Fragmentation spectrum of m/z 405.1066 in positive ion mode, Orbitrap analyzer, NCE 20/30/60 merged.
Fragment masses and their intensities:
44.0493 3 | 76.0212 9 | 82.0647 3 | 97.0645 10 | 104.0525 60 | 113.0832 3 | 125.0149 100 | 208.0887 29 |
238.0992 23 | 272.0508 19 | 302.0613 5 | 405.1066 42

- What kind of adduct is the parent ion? [M+H]+
- Elemental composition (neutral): C17H25ClN2O3S2
- Unsaturation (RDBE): 6
- SMILES: O=S(=O)(Cc1ccccc1Cl)NCC1(N2CCSCC2)CCOCC1
